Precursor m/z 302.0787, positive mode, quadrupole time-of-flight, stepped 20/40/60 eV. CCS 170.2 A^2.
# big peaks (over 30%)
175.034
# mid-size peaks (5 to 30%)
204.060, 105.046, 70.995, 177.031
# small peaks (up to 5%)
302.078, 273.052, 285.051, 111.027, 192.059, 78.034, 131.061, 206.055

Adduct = [M+H]+
Formula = C15H15N3S2
Smiles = c1ccc(-c2nc(CNCCc3cccs3)cs2)nc1
